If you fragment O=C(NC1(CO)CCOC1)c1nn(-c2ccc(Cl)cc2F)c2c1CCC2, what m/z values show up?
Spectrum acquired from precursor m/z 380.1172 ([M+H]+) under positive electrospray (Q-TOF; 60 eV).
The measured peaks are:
156.002 10
169.009 100
185.065 6 C12H8FN+
186.068 6
195.019 5
199.068 4
200.075 7 C12H9FN2+
207.013 12 C10H5ClFN2+
227.062 5 C13H8FN2O+
235.044 16 C12H9ClFN2+
262.055 8 C13H10ClFN3+
263.039 78 C13H9ClFN2O+
Ion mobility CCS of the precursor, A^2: 192.1
